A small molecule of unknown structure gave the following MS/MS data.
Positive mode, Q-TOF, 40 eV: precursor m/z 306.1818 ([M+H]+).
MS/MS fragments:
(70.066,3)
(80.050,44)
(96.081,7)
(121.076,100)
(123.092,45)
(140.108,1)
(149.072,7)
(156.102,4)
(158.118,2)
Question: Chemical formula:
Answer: C16H23N3O3
Question: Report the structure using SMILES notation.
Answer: Cc1nc(C)c(C(=O)N2CCCC(CCC(=O)O)C2)nc1C
Question: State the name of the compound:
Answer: 3-[1-(3,5,6-trimethylpyrazine-2-carbonyl)piperidin-3-yl]propanoic acid
